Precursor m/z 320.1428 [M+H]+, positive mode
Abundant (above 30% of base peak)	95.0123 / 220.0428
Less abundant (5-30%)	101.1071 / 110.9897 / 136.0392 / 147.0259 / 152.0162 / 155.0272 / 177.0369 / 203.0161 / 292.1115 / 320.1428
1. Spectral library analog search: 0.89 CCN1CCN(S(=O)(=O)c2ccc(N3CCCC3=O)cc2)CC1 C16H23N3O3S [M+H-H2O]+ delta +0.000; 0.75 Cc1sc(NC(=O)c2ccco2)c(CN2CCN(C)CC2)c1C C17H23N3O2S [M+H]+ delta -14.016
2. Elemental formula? C16H21N3O2S
3. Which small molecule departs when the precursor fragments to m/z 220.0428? C5H12N2
4. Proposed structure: CN1CCN(C(CNC(=O)c2ccco2)c2ccsc2)CC1
5. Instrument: Orbitrap ID-X
6. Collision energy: NCE 20/30/45/60 merged
